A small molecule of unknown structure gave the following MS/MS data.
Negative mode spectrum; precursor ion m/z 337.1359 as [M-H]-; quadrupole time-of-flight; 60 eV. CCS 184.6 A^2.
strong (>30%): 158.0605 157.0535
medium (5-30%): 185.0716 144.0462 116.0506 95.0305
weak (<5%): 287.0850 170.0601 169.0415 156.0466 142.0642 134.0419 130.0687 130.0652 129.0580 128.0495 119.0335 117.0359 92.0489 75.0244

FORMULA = C20H19FN2O2
SMILES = O=c1[nH]c2ccccc2cc1CN1CCOC(c2ccccc2F)C1
NAME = 3-{[2-(2-fluorophenyl)morpholin-4-yl]methyl}-1,2-dihydroquinolin-2-one
